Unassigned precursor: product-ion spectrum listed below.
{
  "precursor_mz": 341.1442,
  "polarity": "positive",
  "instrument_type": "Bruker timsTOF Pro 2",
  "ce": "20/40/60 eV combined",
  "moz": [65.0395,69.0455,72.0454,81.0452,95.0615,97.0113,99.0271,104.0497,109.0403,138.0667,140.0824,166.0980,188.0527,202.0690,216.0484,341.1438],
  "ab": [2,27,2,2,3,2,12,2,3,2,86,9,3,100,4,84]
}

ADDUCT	[M+H]+
NEUTRAL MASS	340.1358
PRECURSOR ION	C18H21N4OS+
FRAGMENTS	202.0690 C12H12NS+; 140.0824 C6H10N3O+; 69.0455 C3H5N2+
FORMULA	C18H20N4OS
RDBE	11
GROUPS	amide, benzene ring, imidazole, thiazole
SMILES	c1cccc(-c2nc(C)c(C(C)N(C)C(=O)Cn3ccnc3)s2)c1
